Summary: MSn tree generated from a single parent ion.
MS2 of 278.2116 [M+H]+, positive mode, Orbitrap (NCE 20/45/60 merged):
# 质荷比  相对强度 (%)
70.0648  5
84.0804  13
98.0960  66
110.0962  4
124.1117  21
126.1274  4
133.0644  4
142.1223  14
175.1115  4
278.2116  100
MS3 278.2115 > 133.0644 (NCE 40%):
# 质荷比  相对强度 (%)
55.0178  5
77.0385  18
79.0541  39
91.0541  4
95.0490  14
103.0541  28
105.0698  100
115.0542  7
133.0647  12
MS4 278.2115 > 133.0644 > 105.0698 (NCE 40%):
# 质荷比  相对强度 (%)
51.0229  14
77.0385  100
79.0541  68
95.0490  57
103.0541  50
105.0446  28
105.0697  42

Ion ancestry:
C17H28NO2+ -(C8H19NO)-> C9H9O+ -(CO)-> C8H9+
Molecular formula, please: C17H27NO2
Please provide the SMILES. CCCc1ccc(OCC(O)CN2CCCCC2)cc1
